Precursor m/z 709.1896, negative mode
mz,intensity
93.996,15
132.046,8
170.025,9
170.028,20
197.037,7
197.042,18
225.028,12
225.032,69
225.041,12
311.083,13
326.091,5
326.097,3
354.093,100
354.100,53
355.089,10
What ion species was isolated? [2M-H]-
Give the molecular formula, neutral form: C18H17N3O3S
Precursor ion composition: C36H33N6O6S2-
Functional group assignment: amide; sulfonamide; benzene ring; pyridine
Can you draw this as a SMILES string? O=C(NCc1cccc(S(=O)(=O)NC)c1)c1ccc2ccccc2n1
Instrument: Bruker timsTOF Pro 2
Energy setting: 60 eV
Collision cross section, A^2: 242.9
